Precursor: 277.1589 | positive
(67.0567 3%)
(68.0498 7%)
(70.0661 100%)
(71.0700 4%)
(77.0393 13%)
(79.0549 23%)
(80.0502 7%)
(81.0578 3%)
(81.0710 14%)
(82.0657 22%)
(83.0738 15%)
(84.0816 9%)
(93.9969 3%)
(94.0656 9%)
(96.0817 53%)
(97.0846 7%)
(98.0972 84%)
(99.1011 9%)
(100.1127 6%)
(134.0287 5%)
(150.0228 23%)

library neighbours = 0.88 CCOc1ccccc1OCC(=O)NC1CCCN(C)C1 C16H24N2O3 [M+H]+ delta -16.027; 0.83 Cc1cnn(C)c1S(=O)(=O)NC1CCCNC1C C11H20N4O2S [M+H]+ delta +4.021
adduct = [M+H]+
neutral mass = 276.1508
candidate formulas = C20H20O (+0.8 ppm), C12H24N2O3S (+3.1 ppm), C17H21FO2 (-3.4 ppm), C15H20F4 (+5.5 ppm), C14H22F2O3 (-7.5 ppm); 13 CHNOPSFCl formulas within 10 ppm
formula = C12H24N2O3S
precursor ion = C12H25N2O3S+
diagnostic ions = 70.0661 = pyrrolinium (proline/pyrrolidine immonium)
rdbe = 2
name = 2-[1-(azepane-1-sulfonyl)pyrrolidin-2-yl]ethan-1-ol
smiles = O=S(=O)(N1CCCCCC1)N1CCCC1CCO
instrument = Bruker timsTOF Pro 2
collision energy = 60 eV
ccs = 157.6
